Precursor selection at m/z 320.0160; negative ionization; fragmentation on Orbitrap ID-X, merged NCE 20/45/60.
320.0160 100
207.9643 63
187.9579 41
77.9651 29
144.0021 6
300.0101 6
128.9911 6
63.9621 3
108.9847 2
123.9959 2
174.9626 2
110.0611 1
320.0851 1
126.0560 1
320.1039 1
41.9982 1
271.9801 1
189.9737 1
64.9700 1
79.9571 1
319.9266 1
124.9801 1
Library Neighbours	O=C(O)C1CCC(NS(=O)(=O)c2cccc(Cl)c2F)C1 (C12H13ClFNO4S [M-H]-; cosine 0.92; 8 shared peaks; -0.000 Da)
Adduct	[M-H]-
Formula	C12H13ClFNO4S
Fragments	300.0101 C12H11ClNO4S-; 207.9643 C6H4ClFNO2S-; 187.9579 C6H3ClNO2S-; 128.9911 C6H3ClF-; 77.9651 NO2S-
Groups	carboxylic acid; sulfonamide; benzene ring; aryl fluoride; aryl chloride
Smiles	O=C(O)C1CCC(NS(=O)(=O)c2ccc(Cl)cc2F)C1
